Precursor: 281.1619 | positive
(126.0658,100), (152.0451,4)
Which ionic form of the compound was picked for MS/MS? [M+H]+
Exact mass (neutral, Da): 280.1535
Elemental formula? C13H20N4O3
What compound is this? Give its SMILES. COc1nccc(NC(=O)NC2CCOC(C)(C)C2)n1
Which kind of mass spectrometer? Orbitrap ID-X
Collision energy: 30% (normalized)
